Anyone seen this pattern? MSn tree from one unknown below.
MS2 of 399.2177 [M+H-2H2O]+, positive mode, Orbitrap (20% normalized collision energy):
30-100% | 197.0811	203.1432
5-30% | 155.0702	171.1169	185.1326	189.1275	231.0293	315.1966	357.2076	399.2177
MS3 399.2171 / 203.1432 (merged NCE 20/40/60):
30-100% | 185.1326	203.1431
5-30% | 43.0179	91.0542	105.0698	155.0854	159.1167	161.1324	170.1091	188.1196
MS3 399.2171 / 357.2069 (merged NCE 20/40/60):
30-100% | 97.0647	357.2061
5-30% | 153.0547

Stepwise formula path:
C24H31O5+, minus C10H12O4 gives C14H19O+
C24H31O5+, minus C2H2O gives C22H29O4+
Which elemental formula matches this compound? C24H34O7
Identify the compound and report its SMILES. COc1c(C)c(C(C)(O)C(O)C(C)=CC(C)=CC2(C)OC(C)C3(C)OC23)oc(=O)c1C
What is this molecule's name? Verrucosidinol
Where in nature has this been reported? Penicillium aurantiogriseum
